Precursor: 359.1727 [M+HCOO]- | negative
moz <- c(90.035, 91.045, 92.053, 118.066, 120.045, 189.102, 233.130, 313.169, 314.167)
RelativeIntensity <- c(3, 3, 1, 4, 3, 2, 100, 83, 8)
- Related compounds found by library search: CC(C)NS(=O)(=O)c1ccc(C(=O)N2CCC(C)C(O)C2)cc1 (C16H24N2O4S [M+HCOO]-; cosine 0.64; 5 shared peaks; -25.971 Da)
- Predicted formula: C17H22N4O2
- Formula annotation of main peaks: 313.169 C17H21N4O2-; 233.130 C13H17N2O2-; 120.045 C7H6NO-; 118.066 C8H8N-; 90.035 C6H4N-
- Which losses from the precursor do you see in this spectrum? CH2O2 (formic acid from the adduct) to 313.169
- Present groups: amide; aniline nitrogen; benzene ring; morpholine; pyrazole
- SMILES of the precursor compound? CC1CN(C(=O)c2ccc(NCc3cc[nH]n3)cc2)CC(C)O1
- MS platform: Bruker timsTOF Pro 2
- Energy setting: stepped 20/40/60 eV
- CCS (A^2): 194.3
